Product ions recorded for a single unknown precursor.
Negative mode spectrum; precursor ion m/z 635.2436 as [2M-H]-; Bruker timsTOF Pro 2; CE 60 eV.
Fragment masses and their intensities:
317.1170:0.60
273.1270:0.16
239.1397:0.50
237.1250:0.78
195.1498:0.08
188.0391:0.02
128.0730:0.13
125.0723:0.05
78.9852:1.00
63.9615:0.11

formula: C13H22N2O5S
rdbe: 4
groups: carboxylic acid, amide, sulfonamide, piperidine
smiles: CS(=O)(=O)N1CCCCC1C(=O)N1CCCC(C(=O)O)C1
